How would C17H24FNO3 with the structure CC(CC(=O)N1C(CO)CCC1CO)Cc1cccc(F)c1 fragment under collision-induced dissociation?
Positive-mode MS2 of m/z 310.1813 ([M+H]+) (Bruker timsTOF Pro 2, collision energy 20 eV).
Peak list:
m/z 310.183 (528) C17H25FNO3+; m/z 292.171 (42) C17H23FNO2+; m/z 179.088 (77) C11H12FO+; m/z 132.103 (999) C6H14NO2+; m/z 114.092 (202) C6H12NO+
